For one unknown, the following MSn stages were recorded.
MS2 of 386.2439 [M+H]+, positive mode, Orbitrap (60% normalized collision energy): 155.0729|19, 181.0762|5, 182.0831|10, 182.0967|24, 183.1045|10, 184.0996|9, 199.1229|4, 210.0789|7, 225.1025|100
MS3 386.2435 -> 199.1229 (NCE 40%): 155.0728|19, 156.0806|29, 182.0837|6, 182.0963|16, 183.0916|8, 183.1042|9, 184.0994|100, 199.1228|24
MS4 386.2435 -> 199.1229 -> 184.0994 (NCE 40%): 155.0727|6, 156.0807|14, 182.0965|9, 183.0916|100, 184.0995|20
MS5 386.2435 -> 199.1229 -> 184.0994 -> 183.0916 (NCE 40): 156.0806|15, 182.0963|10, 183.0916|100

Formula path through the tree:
C22H32N3O3+ -(C9H17NO3)-> C13H15N2+ -(CH3)-> C12H12N2+ -(H)-> C12H11N2+
What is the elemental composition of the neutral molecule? C22H31N3O3. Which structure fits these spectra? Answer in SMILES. CC(NC(=O)NC(CO)CC(O)C(C)(C)C)c1ccc(-c2ccncc2)cc1.
